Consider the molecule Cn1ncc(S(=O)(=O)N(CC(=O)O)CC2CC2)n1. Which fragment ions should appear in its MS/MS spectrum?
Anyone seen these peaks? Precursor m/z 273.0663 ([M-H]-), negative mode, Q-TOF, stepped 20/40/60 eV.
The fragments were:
82.0417: 0.266 (C3H4N3-) | 134.0279: 0.076 (C4H8NO2S-) | 146.0026: 1.000 (C3H4N3O2S-) | 215.0616: 0.225 (C7H11N4O2S-) | 273.0670: 0.226 (C9H13N4O4S-)
